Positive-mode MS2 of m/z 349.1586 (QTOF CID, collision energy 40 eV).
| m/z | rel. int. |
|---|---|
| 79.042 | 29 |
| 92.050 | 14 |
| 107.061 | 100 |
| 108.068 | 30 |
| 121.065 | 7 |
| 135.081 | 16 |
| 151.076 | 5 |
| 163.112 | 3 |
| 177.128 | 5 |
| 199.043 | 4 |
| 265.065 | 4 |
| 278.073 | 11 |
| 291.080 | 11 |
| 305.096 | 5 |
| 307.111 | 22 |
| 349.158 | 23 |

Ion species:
[M+H]+
Candidate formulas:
C10H26ClFN6O2S (+0.8 ppm), C9H26FN6O3PS (+1.3 ppm), C18H24N2O3S (+1.6 ppm), C11H24F3N4O3P (-7.1 ppm), C12H24ClF3N4O2 (-7.7 ppm); 68 CHNOPSFCl formulas within 10 ppm
Formula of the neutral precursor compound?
C18H24N2O3S
Name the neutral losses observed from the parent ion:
C3H6 (propene) to 307.111
Propose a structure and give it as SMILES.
CCCOc1ccc(S(=O)(=O)NCc2cccnc2)cc1C(C)C
